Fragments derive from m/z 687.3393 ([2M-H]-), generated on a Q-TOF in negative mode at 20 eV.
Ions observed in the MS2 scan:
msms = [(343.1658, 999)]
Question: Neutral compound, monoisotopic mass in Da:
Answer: 344.1736
Question: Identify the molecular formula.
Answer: C19H24N2O4
